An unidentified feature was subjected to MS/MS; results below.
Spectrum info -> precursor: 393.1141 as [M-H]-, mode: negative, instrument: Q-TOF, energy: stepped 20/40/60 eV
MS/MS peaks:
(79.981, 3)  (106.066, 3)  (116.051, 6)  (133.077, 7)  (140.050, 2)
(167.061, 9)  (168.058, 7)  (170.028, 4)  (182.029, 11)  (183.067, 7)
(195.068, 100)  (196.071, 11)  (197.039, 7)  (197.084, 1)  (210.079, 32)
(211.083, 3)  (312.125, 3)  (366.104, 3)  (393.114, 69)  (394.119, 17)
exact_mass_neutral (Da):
394.1212
Parent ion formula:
C19H17N6O2S-
Fragment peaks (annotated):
366.104 C18H16N5O2S-, 312.125 C19H14N5-, 210.079 C11H8N5-, 197.039 C8H9N2O2S-, 195.068 C11H7N4-, 182.029 C8H8NO2S-, 170.028 C7H8NO2S-, 116.051 C8H6N-
m/z 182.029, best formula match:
C8H8NO2S-
Neutral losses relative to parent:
CHN (hydrogen cyanide) to 366.104
Composition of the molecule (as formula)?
C19H18N6O2S
How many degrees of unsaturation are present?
14
Does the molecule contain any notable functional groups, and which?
aniline nitrogen, sulfonamide, benzene ring
Please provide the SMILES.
c1(-c2ccccc2)nnc2ccc(NCc3ccc(S(N)(=O)=O)cc3C)nn12
Give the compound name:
3-methyl-4-[({3-phenyl-[1,2,4]triazolo[4,3-b]pyridazin-6-yl}amino)methyl]benzene-1-sulfonamide
